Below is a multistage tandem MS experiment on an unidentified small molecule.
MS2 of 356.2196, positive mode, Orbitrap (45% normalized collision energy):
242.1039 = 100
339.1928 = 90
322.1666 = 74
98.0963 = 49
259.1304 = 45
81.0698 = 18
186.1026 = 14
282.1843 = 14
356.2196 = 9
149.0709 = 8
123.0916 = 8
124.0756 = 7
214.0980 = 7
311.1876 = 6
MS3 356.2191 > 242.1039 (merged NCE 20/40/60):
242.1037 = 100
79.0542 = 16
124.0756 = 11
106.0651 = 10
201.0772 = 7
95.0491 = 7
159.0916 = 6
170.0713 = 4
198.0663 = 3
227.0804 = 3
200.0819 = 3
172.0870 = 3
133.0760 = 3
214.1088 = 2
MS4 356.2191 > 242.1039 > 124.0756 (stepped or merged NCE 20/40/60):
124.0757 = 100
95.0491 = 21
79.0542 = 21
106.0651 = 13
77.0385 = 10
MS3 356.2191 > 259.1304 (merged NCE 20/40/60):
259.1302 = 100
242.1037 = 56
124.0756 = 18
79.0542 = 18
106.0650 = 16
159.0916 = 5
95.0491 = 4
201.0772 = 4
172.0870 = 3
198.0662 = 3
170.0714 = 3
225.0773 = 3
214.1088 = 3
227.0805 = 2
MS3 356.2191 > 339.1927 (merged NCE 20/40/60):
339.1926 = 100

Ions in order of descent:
C18H26N7O+ -(C6H14N2)-> C12H12N5O+
C18H26N7O+ -(C6H11N)-> C12H15N6O+
C18H26N7O+ -(H3N)-> C18H23N6O+
adduct: [M+H]+
formula: C18H25N7O
smiles: N(c1cc(Nc2ccc(C)c(C)n2)c(C(N)=O)nn1)C1CCCCC1N
